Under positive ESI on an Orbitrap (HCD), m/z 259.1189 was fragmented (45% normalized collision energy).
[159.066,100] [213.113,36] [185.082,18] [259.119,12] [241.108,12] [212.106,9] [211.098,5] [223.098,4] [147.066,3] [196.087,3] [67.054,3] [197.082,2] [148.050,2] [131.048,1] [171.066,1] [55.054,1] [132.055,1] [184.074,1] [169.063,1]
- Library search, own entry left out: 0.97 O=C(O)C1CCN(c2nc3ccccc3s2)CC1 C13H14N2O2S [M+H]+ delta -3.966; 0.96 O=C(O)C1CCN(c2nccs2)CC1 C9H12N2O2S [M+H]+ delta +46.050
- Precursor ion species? [M+H]+
- Neutral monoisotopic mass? 258.1117
- What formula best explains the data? C13H14N4O2
- Which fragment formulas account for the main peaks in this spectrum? 213.113 C12H13N4+, 185.082 C10H9N4+, 159.066 C8H7N4+
- Assigned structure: O=C(O)C1CCN(c2ccc3nccnc3n2)CC1
